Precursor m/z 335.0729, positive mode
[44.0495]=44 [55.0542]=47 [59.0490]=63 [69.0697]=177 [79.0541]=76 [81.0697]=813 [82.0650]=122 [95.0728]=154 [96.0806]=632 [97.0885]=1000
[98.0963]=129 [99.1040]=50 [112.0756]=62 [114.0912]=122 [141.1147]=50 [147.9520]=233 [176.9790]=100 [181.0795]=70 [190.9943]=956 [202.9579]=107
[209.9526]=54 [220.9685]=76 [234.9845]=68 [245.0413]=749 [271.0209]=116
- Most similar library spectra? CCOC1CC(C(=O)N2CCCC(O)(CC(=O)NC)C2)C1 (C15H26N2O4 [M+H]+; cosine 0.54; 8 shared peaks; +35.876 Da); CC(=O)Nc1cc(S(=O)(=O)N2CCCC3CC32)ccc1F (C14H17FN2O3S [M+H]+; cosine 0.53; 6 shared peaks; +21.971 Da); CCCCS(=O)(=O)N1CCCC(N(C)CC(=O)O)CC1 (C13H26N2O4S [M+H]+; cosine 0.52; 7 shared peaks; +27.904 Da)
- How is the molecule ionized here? [M+H]+
- Which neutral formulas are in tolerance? C12H18N2O5S2 (-0.3 ppm), C8H14F3N4O5P (+0.7 ppm), C11H5F3N10 (+1.6 ppm), C12H16ClFN4O2S (-3.1 ppm); 51 CHNOPSFCl formulas within 5 ppm
- Proposed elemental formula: C12H18N2O5S2
- Proposed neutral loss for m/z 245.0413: C3H6O3
- What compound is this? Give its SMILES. CCOCC1CCCN(S(=O)(=O)c2csnc2C(=O)O)C1
- Instrument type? Orbitrap ID-X
- CE: NCE 30
